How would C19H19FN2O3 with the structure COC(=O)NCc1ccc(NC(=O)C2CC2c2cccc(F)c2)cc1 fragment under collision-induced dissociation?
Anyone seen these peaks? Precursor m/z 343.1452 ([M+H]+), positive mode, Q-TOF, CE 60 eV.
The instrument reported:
productMz: 145.045; abundance: 1.000
productMz: 106.066; abundance: 0.905
productMz: 115.055; abundance: 0.489
productMz: 135.061; abundance: 0.471
productMz: 109.045; abundance: 0.279
productMz: 133.045; abundance: 0.268
productMz: 94.065; abundance: 0.188
productMz: 77.039; abundance: 0.121
productMz: 125.039; abundance: 0.113
productMz: 163.056; abundance: 0.106
productMz: 173.052; abundance: 0.059
productMz: 162.048; abundance: 0.040
Ion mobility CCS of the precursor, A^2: 193.8
